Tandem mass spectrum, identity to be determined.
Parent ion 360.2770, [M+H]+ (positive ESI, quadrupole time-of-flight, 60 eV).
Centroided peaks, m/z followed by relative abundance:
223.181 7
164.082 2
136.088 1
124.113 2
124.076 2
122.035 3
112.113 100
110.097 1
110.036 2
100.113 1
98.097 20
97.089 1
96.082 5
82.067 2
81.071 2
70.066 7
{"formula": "C20H33N5O", "smiles": "C1(C)CCN(CC2CCCN(C(=O)Nc3cnn(CC4CC4)c3)C2)CC1"}
